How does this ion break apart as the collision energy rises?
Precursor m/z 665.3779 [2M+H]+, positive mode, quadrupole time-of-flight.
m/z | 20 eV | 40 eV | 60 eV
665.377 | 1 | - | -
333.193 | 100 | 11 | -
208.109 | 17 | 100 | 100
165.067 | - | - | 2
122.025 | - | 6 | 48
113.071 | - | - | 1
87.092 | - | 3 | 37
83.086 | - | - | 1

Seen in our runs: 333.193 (C17H25N4O3+) tops the low-energy scan, 208.109 (C10H14N3O2+) tops the high-energy scan.
- Which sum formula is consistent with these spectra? C17H24N4O3
- Translate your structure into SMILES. O=C(c1ccc(O)nc1)N1CCN(C(=O)NC2CCCCC2)CC1
